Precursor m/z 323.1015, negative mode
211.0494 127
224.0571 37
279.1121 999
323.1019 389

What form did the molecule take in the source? [M-H]-
Neutral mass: 324.1086
Formula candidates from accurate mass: C16H15F3N2O2 (+0.7 ppm), C14H12N8O2 (+1.4 ppm), C9H15F3N8S (-1.5 ppm), C15H20ClF3O2 (-5.0 ppm), C14H14F6N2 (+8.2 ppm); 64 CHNOPSFCl formulas within 10 ppm
MolecularFormula: C16H15F3N2O2
Fragment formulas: 279.1121 C15H14F3N2-, 224.0571 C11H7F3N2-, 211.0494 C10H6F3N2-
Observed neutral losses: CO2 (carbon dioxide) to 279.1121
Which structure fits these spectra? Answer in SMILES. CC1(C(=O)O)CCN(c2ccnc3cc(C(F)(F)F)ccc23)C1
MS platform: Bruker timsTOF Pro 2
Collision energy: 20/40/60 eV combined
CCS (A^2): 175.5
